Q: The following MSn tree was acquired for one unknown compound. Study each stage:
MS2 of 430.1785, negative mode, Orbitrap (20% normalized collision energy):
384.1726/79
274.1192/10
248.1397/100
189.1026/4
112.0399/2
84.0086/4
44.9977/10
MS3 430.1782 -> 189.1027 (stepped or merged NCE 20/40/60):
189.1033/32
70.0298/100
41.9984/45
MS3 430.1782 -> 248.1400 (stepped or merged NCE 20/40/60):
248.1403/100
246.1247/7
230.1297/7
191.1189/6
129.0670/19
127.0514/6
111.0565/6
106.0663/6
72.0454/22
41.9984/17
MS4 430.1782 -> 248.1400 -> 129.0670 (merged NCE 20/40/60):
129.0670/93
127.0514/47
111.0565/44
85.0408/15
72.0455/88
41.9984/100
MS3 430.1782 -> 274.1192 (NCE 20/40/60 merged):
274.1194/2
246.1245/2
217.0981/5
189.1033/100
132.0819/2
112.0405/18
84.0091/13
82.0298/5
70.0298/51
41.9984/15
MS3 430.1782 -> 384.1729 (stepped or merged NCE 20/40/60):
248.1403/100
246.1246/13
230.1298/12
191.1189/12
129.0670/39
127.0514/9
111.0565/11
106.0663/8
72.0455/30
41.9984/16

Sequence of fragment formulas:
C22H25FN3O5- -(C11H12FNO4)-> C11H13N2O-
C22H25FN3O5- -(C9H7FO3)-> C13H18N3O2- -(C8H9N)-> C5H9N2O2-
C22H25FN3O5- -(C8H9FO2)-> C14H16N3O3-
C22H25FN3O5- -(CH2O2)-> C21H23FN3O3-
ADDUCT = [M+HCOO]-
FORMULA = C21H24FN3O3
SMILES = CCc1cnccc1CNC(=O)C1CC(O)CN1C(=O)Cc1ccccc1F
